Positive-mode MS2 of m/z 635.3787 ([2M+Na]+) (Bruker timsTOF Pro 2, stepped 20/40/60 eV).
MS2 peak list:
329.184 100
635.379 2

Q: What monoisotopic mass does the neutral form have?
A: 306.1943
Q: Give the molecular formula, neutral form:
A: C17H26N2O3
